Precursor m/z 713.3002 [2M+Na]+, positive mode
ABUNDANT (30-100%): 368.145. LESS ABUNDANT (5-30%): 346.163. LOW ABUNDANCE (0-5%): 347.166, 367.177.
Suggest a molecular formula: C17H22F3NO3. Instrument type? Bruker timsTOF Pro 2. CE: 40 eV. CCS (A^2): 259.3.
